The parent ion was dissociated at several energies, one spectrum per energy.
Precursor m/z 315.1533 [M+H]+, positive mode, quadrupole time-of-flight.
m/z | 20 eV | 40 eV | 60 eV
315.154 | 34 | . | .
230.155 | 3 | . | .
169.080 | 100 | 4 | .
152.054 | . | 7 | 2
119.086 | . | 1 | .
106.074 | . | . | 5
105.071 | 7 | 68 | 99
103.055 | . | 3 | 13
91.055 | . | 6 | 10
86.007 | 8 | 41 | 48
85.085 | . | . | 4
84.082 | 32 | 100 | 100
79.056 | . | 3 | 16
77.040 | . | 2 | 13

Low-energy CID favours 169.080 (C8H13N2S+), whereas high-energy CID favours 84.082 (C5H10N+).
FORMULA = C18H22N2OS
SMILES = CC(CC(=O)N1CCCCC1c1nccs1)c1ccccc1
